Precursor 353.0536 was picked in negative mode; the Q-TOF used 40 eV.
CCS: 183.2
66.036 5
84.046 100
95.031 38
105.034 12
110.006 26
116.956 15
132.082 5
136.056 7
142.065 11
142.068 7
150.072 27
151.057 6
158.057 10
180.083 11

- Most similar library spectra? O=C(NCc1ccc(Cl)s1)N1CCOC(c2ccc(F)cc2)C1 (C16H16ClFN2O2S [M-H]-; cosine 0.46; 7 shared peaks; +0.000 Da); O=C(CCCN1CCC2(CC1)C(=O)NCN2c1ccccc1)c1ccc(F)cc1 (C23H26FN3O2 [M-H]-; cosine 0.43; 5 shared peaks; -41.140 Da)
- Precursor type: [M-H]-
- Which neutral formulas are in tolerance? C9H7F5N8O2 (-0.9 ppm), C16H16ClFN2O2S (+1.1 ppm), C12H15FO11 (+2.9 ppm), C14H21ClFO3PS (-3.6 ppm), C10H12F2N4O8 (-4.1 ppm); 147 CHNOPSFCl formulas within 10 ppm
- What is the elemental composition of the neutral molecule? C16H16ClFN2O2S
- What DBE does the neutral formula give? 9
- In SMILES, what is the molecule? C1COC(c2ccccc2F)CN1C(=O)NCc1ccc(Cl)s1
